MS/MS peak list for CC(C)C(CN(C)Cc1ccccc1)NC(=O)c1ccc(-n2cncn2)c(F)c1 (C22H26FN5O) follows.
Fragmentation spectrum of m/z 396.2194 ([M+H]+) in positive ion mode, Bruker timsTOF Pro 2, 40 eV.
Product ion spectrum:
190.0417 999 C9H5FN3O+
275.1307 894 C14H16FN4O+
91.0546 437 C7H7+
163.0303 64
207.0682 62 C9H8FN4O+
134.0974 26
CCS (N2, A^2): 199.7
